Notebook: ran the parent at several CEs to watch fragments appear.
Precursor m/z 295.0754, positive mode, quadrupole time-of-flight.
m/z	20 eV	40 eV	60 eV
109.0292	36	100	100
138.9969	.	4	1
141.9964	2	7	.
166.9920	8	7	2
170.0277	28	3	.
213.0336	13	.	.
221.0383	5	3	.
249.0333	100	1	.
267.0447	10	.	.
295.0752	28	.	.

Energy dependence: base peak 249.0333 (C11H9N2O3S+) at low CE -> 109.0292 (C6H5O2+) at high CE.
Question: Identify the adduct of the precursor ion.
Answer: [M+H]+
Question: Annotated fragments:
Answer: 267.0447 C11H11N2O4S+, 249.0333 C11H9N2O3S+, 213.0336 C8H9N2O3S+, 170.0277 C7H8NO2S+, 109.0292 C6H5O2+
Question: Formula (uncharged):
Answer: C13H14N2O4S
Question: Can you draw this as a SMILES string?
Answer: CCOC(=O)c1csc(CNC(=O)c2ccc(C)o2)n1
